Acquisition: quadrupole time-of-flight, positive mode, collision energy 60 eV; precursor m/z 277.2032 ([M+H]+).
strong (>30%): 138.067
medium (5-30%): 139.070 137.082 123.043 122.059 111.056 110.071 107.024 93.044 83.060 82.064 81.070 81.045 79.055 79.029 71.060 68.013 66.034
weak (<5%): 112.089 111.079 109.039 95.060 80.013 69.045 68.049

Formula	C15H24N4O
Smiles	Cc1nn(C)c(N)c1C(=O)NC1CC1C1CCCCC1
Name	5-amino-N-[(1R,2S)-2-cyclohexylcyclopropyl]-1,3-dimethyl-1H-pyrazole-4-carboxamide
